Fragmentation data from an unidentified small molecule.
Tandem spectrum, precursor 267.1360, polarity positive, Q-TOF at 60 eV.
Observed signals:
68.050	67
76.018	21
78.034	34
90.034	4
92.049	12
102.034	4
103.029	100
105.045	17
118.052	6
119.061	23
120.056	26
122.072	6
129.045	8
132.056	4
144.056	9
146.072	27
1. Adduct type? [M+H]+
2. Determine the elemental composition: C14H14N6
3. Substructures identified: aniline nitrogen; nitrile; pyridine
4. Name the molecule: 2-{3-cyclopropyl-5H,6H,7H,8H-[1,2,4]triazolo[4,3-a]pyrazin-7-yl}pyridine-3-carbonitrile
5. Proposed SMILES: N#Cc1cccnc1N1CCn2c(nnc2C2CC2)C1
